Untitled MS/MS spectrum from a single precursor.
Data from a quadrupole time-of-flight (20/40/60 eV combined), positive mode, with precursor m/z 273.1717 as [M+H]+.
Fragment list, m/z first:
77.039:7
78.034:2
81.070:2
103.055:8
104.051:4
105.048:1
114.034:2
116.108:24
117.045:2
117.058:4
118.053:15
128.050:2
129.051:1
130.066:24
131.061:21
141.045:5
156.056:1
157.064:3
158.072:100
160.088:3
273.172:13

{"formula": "C15H20N4O", "smiles": "c1cncc(-c2n[nH]cc2CNCC2CCCOC2)c1"}
